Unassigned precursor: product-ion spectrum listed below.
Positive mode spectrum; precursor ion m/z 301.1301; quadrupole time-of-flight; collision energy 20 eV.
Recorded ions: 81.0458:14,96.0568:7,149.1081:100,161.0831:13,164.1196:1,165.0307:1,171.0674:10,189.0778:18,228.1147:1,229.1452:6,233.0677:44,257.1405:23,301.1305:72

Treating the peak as [M+H]+ leaves a neutral of 301.1301 - 1.0073 = 300.1228 Da.
36 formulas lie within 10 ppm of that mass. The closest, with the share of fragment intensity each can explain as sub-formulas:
C8H22ClN6O2P -0.7 ppm, 88%
C7H18ClFN8O2 +1.0 ppm, 93%
C15H16N4O3 +1.9 ppm, 94%
C10H17ClN8O +4.8 ppm, 70%
C9H17N8O2P +5.4 ppm, 93%
Consensus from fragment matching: C15H16N4O3 (+1.9 ppm error, RDBE 10).
Diagnostic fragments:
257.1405 C14H17N4O+, loss of CO2
233.0677 C10H9N4O3+, loss of C5H8
189.0778 C9H9N4O+, loss of C6H8O2
171.0674 C9H7N4+, loss of C6H10O3
161.0831 C8H9N4+, loss of C7H8O3
149.1081 C9H13N2+, loss of C6H4N2O3
81.0458 C4H5N2+, loss of C11H12N2O3
Conclusion: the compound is O=c1oc(-c2ccco2)nn1Cc1ccn(C2CCCC2)n1, formula C15H16N4O3.
